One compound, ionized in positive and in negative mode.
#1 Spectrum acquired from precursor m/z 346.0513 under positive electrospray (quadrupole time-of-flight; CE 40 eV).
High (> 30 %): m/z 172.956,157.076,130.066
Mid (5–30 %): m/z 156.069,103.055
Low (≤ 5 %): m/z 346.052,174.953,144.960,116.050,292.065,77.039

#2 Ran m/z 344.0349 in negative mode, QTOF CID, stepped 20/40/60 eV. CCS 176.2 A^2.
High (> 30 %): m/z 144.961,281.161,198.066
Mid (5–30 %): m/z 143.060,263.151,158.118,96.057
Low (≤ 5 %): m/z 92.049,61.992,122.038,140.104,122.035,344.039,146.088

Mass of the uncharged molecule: 345.0440 from 346.0513 as [M+H]+; 345.0422 from 344.0349 as [M-H]-.
{"formula": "C17H13Cl2N3O", "fragments": "from the [M+H]+ precursor, 172.956 C7H3Cl2O+; 157.076 C10H9N2+; 156.069 C10H8N2+; 144.960 C6H3Cl2+", "smiles": "O=C(NCc1ccccc1-n1ccnc1)c1c(Cl)cccc1Cl"}
